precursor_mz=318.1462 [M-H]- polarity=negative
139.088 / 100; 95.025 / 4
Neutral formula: C16H21N3O4. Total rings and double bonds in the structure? 8. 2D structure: CCC(CC)C(=O)Nc1nonc1-c1ccc(OC)c(OC)c1. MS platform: Bruker timsTOF Pro 2. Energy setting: 40 eV. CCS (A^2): 175.9.
